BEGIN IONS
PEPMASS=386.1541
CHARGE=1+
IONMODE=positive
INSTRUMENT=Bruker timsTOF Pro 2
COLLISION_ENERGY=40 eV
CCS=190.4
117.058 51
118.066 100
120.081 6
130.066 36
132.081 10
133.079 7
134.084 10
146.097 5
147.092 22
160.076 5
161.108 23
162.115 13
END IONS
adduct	[M+H]+
formula	C20H23N3O3S
fragments	130.066 C9H8N+, 118.066 C8H8N+, 117.058 C8H7N+
smiles	O=C1Nc2ccc(S(=O)(=O)N3CCN(C)Cc4ccccc43)cc2C1(C)C
